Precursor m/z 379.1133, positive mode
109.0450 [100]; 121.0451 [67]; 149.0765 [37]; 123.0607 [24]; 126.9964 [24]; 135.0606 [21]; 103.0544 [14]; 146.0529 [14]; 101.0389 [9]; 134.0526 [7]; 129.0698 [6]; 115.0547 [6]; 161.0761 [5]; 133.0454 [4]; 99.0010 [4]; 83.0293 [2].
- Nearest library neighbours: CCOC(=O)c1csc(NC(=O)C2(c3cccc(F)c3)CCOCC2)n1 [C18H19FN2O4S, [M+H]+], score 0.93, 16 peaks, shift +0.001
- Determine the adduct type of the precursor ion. [M+H]+
- Candidate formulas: C16H24FO5PS (-1.6 ppm), C18H19FN2O4S (+2.8 ppm), C10H15F5N6O4 (-3.9 ppm), C21H18N2O3S (+5.8 ppm); 151 CHNOPSFCl formulas within 10 ppm
- Composition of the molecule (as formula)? C18H19FN2O4S
- Structural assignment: CCOC(=O)c1csc(NC(=O)C2(c3ccc(F)cc3)CCOCC2)n1
- MS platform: Bruker timsTOF Pro 2
- Which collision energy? 60 eV
- CCS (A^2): 190.8
